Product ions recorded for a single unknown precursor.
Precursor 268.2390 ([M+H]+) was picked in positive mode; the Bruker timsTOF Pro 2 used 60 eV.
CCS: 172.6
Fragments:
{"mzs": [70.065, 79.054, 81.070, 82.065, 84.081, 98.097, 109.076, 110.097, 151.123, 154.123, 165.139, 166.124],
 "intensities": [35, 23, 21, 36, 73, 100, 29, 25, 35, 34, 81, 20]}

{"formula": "C15H29N3O", "smiles": "CC(C)CN1CCC(C(=O)NCC2CCCCN2)C1"}
